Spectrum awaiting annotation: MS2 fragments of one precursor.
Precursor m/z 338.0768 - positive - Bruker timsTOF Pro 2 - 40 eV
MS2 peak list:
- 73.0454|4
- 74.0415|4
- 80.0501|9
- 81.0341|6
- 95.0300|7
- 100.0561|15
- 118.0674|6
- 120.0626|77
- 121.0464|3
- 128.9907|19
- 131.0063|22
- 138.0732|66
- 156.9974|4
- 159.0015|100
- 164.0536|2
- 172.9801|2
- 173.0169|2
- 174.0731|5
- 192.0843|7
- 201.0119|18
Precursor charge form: [M+H]+. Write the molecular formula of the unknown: C14H15ClF3NO3. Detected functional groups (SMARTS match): amide; alcohol; benzene ring; pyrrolidine; aryl fluoride; aryl chloride. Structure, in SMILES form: O=C(CCOc1ccc(F)c(Cl)c1)N1CC(F)(F)CC1CO. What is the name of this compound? 3-(3-chloro-4-fluorophenoxy)-1-[4,4-difluoro-2-(hydroxymethyl)pyrrolidin-1-yl]propan-1-one.
